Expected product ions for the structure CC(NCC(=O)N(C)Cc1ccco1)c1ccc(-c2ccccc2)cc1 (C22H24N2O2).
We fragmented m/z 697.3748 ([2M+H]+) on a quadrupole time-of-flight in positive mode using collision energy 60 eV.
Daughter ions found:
idx,mz,INTENSITY,annotation
1,81.033,0.33,C5H5O+
2,153.066,0.03,C7H9N2O2+
3,157.076,0.03,
4,166.074,0.04,C8H10N2O2+
5,169.099,0.09,C13H13+
6,181.098,0.62,C9H13N2O2+
7,181.103,1.00,
Collision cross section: 269.5
